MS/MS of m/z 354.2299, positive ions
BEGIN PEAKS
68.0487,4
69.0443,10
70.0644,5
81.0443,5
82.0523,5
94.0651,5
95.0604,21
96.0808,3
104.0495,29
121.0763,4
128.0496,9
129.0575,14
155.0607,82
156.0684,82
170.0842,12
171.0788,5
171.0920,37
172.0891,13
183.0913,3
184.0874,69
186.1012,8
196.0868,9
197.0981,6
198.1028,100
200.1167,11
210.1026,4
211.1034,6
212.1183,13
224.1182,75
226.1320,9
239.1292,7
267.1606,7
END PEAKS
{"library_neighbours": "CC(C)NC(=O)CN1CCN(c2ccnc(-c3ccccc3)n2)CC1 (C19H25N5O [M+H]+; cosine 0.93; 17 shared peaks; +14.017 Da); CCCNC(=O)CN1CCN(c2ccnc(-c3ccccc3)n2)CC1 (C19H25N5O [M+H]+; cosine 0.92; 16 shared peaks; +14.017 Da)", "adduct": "[M+H]+", "neutral_mass": "353.2216", "formula": "C20H27N5O", "fragments": "224.1182 C14H14N3+, 212.1183 C13H14N3+, 198.1028 C12H12N3+, 184.0874 C11H10N3+, 172.0891 C10H10N3+, 156.0684 C10H8N2+, 155.0607 C10H7N2+, 95.0604 C5H7N2+", "smiles": "C1CN(C(C)C(=O)NCCC)CCN1c1ccnc(-c2ccccc2)n1", "instrument": "Bruker timsTOF Pro 2", "collision_energy": "60 eV", "ccs": "196.2"}
